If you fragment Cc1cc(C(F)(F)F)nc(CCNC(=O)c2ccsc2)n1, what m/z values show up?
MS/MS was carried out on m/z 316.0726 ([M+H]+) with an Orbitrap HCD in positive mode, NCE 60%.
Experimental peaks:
x = [54.0336, 85.0102, 110.9895, 119.0600, 128.0161, 167.0613, 169.0570, 187.0677, 189.0634];
relInt = [3, 6, 100, 9, 3, 2, 3, 23, 73];
